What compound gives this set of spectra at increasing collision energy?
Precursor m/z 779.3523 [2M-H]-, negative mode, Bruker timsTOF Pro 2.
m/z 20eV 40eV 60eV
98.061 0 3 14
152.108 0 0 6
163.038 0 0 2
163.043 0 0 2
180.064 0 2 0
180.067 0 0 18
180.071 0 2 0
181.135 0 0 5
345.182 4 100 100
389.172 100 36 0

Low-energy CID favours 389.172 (C20H25N2O6-), whereas high-energy CID favours 345.182 (C19H25N2O4-).
Neutral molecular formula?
C20H26N2O6
SMILES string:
COc1ccc(C(=O)N2CCC(NC(=O)C3(C(=O)O)CCC3)CC2)c(OC)c1
